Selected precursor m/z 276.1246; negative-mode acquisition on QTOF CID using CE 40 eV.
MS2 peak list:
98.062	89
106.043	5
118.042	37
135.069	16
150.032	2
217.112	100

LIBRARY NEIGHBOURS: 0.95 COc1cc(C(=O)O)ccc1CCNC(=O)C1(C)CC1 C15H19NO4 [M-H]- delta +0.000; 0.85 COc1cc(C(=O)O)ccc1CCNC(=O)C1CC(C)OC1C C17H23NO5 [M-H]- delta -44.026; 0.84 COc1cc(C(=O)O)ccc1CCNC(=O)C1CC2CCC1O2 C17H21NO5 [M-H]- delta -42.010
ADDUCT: [M-H]-
FORMULA: C15H19NO4
FRAGMENTS: 217.112 C13H15NO2-, 135.069 C8H9NO-, 118.042 C8H6O-, 106.043 C7H6O-, 98.062 C5H8NO-
SMILES: COc1cc(C(=O)O)ccc1CCNC(=O)C1CCC1
NAME: 4-[2-(cyclobutylformamido)ethyl]-3-methoxybenzoic acid
